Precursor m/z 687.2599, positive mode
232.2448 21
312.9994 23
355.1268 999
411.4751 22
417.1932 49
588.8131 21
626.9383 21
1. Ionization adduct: [2M+Na]+
2. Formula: C15H19F3N2O3
3. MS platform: Bruker timsTOF Pro 2
4. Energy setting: 20/40/60 eV combined
5. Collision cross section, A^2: 254.3
